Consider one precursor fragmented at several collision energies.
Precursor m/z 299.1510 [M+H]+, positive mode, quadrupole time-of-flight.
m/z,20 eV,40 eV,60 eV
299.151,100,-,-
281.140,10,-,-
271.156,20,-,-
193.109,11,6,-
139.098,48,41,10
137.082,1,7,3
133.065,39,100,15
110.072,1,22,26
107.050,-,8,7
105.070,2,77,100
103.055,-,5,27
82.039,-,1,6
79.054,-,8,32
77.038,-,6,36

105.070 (C8H9+) becomes the base peak at high energy, while 299.151 (C16H19N4O2+) holds that role at low energy.
Elemental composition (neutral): C16H18N4O2. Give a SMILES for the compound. C(=O)(C1CCc2ccccc2O1)N1CCC(c2nnc[nH]2)C1.
